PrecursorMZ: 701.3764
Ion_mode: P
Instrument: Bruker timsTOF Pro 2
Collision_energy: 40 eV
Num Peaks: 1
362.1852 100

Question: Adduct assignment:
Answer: [2M+Na]+
Question: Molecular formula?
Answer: C20H25N3O2
Question: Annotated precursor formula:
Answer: C40H50N6NaO4+
